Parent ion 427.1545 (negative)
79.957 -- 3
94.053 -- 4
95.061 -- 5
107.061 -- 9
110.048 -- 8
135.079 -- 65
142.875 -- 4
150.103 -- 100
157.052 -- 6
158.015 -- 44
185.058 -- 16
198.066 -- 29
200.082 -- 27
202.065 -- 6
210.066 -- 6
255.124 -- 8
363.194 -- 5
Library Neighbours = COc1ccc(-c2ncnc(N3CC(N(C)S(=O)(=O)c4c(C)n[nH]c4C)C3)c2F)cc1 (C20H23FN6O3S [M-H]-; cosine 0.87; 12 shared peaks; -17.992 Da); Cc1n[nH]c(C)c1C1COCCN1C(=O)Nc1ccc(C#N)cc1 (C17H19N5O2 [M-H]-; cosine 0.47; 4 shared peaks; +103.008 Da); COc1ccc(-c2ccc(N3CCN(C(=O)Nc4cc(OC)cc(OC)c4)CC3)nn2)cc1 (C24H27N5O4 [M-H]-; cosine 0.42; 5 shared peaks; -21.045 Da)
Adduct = [M-H]-
Neutral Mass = 428.1631
Formula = C20H24N6O3S
Fragments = 202.065 C7H12N3O2S-; 135.079 C7H9N3-; 95.061 C5H7N2-
Smiles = Cc1n[nH]c(C)c1S(=O)(=O)N(C)C1CN(c2ccc(-c3ccccc3OC)nn2)C1
Instrument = Orbitrap ID-X
Collision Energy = NCE 45
